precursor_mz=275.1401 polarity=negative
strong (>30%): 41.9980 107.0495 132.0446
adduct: [M-H]-
candidate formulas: C15H20N2O3 (-0.1 ppm), C8H20N8OS (-2.5 ppm), C10H21ClN6O (+3.0 ppm), C12H21FN2O4 (-4.2 ppm); 7 CHNOPSFCl formulas within 5 ppm
formula: C15H20N2O3
smiles: CNC(=O)C1CCCCN1C(=O)c1ccc(C)c(O)c1
instrument: Orbitrap ID-X
collision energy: NCE 60
